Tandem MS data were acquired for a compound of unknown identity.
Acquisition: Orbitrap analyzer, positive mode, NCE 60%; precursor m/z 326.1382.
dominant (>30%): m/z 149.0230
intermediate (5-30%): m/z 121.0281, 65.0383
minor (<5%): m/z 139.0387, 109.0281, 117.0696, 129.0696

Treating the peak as [M+H]+ leaves a neutral of 326.1382 - 1.0073 = 325.1309 Da.
Searched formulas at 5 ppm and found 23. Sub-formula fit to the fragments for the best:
C14H20ClN5O2 +1.1 ppm, 100%
C19H19NO4 -1.5 ppm, 100%
C13H20N5O3P +1.7 ppm, 100%
C12H16FN7O3 +3.3 ppm, 100%
Tied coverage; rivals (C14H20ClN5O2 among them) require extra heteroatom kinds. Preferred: C19H19NO4, -1.5 ppm, RDBE 11.
Breaking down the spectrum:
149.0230 C8H5O3+, loss of C11H15NO
121.0281 C7H5O2+, loss of C12H15NO2
65.0383 C5H5+, loss of C14H15NO4
Fragment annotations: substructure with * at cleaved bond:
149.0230 *C(=O)c1ccc2c(c1)OCO2
121.0281 *c1ccc2c(c1)OCO2
Annotation: CN(CC1Cc2ccccc2CO1)C(=O)c1ccc2c(c1)OCO2, C19H19NO4
